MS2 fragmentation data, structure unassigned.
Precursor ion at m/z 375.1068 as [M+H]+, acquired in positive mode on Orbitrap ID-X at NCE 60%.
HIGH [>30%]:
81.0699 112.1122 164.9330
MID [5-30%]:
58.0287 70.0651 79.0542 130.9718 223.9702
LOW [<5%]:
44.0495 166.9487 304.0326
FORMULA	C17H24Cl2N2OS
SMILES	CN(C(=O)Cc1cc(Cl)sc1Cl)C1CCCCC1N1CCCC1
